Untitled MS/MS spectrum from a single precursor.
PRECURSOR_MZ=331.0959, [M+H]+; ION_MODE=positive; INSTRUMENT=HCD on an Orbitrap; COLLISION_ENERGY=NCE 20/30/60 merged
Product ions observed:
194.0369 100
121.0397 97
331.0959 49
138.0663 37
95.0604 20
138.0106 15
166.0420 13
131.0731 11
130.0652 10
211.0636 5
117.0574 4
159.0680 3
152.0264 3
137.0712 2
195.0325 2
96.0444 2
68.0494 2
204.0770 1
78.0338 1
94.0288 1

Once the [M+H]+ adduct is accounted for, M = 331.0959 - 1.0073 = 330.0886 Da.
Of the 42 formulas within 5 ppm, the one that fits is C16H15ClN4O2 (+0.8 ppm, RDBE 11).
Sub-formulas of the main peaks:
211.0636 C10H12ClN2O+, loss of C6H4N2O
194.0369 C10H9ClNO+, loss of C6H7N3O
166.0420 C9H9ClN+, loss of C7H7N3O2
138.0663 C6H8N3O+, loss of C10H8ClNO
138.0106 C7H5ClN+, loss of C9H11N3O2
131.0731 C9H9N+, loss of C7H7ClN3O2
130.0652 C9H8N+, loss of C7H8ClN3O2
121.0397 C6H5N2O+, loss of C10H11ClN2O
95.0604 C5H7N2+, loss of C11H9ClN2O2
Record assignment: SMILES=c1cc(N2CC(NC(=O)Nc3cccnc3)CC2=O)ccc1Cl; formula=C16H15ClN4O2
